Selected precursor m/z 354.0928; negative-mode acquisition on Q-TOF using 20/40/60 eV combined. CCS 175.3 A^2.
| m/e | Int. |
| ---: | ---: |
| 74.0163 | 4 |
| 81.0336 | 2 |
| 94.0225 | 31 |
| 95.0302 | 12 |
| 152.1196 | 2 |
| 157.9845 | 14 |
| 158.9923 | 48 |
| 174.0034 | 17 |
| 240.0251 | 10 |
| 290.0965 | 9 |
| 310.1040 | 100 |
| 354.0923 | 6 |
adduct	[M-H]-
neutral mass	355.1002
candidate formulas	C15H18FN3O4S (-0.4 ppm), C14H17N3O8 (-4.2 ppm), C8H18F4N5O4P (-8.9 ppm); 94 CHNOPSFCl formulas within 10 ppm
formula	C15H18FN3O4S
neutral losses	CO2 (carbon dioxide) to 310.1040
smiles	CC(C)CCn1ccc(NS(=O)(=O)c2ccc(C(=O)O)c(F)c2)n1
name	2-fluoro-4-{[1-(3-methylbutyl)-1H-pyrazol-3-yl]sulfamoyl}benzoic acid
